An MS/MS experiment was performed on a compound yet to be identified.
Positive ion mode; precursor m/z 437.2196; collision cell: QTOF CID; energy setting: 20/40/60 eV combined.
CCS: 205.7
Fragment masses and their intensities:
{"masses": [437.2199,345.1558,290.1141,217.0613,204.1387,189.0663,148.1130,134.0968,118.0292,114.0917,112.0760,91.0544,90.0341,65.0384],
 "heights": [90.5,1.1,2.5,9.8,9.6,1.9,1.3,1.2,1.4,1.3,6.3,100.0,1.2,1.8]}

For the [M+H]+ case the neutral comes to 437.2196 - 1.0073 = 436.2123 Da.
Mass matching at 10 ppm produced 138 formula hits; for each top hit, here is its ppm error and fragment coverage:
C21H29FN4O5 +0.3 ppm, 100%
C22H33N2O5P -0.9 ppm, 100%
C24H28N4O4 +2.9 ppm, 100%
C21H29FN4O5 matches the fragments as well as C24H28N4O4; still, the formula is C24H28N4O4 (+2.9 ppm, RDBE 13).
Interpretation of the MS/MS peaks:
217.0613 C11H9N2O3+, loss of C13H20N2O
204.1387 C13H18NO+, loss of C11H11N3O3
112.0760 C6H10NO+, loss of C18H19N3O3
91.0544 C7H7+, loss of C17H22N4O4; benzyl/tropylium
Substructure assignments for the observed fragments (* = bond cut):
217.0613 *C(=O)c1cccc(-c2nnc(COC)o2)c1
204.1387 *CC1CN(Cc2ccccc2)CCCO1
91.0544 *Cc1ccccc1
Formula C24H28N4O4 - structure COCc1nnc(-c2cccc(C(=O)NCC3CN(Cc4ccccc4)CCCO3)c2)o1.
